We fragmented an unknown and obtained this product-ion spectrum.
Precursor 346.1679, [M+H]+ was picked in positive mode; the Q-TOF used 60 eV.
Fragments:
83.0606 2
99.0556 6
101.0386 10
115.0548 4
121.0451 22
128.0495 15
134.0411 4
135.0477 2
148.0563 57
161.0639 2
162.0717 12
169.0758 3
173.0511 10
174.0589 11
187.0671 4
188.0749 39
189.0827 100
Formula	C17H20FN5O2
Smiles	Cn1ccnc1C(NC(=O)N1CCNC(=O)CC1)c1cccc(F)c1
